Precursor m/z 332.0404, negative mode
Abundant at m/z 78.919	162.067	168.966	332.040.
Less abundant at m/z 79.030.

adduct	[M-H]-
formula	C15H16BrN3O
diagnostic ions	78.919 = bromide
groups	amide, benzene ring, aryl bromide
name	N-[1-(4-bromophenyl)-2-methylpropan-2-yl]pyridazine-4-carboxamide
smiles	CC(C)(Cc1ccc(Br)cc1)NC(=O)c1ccnnc1
instrument	Bruker timsTOF Pro 2
collision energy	stepped 20/40/60 eV
ccs	170.5
